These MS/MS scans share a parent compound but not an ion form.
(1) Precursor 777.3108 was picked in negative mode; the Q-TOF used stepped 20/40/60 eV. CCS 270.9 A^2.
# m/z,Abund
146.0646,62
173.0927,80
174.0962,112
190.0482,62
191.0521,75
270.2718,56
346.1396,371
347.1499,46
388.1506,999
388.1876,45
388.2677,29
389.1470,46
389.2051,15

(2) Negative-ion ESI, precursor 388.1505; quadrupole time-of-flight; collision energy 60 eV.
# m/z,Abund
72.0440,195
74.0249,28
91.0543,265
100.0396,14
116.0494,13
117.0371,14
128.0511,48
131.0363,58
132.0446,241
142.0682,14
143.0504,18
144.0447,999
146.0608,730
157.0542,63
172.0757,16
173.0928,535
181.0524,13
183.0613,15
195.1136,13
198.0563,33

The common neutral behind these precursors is 389.1590 from 777.3108 as [2M-H]-, 389.1578 from 388.1505 as [M-H]-.
Formula: C19H23N3O6
Fragments: from the [2M-H]- precursor, 388.1506 C19H22N3O6-, 346.1396 C17H20N3O5-, 173.0927 C7H13N2O3-
Smiles: CC(=O)N(CC(=O)O)CC1CN(C(=O)CN2Cc3ccccc3C2=O)CCO1
